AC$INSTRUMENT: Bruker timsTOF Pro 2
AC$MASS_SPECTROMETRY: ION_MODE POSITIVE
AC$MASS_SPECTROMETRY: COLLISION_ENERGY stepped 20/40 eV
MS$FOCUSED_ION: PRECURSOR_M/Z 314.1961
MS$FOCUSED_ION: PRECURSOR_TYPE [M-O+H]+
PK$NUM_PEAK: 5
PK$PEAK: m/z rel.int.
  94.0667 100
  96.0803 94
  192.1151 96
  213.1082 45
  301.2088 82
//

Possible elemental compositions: C9H27N7O4S (-2.4 ppm), C17H23N5O2 (-4.4 ppm), C9H25ClFN9O (-5.2 ppm), C10H25F2N7OS (+8.5 ppm), C15H28N3O3P (-9.4 ppm); 26 CHNOPSFCl formulas within 10 ppm
Which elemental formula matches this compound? C17H23N5O2
Give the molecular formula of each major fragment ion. 96.0803 C6H10N+; 94.0667 C6H8N+
Functional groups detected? amide, pyridine, piperidine
In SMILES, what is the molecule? CC(C)Oc1cccc(C(=O)N2CCCC(Cn3ccnn3)C2)n1
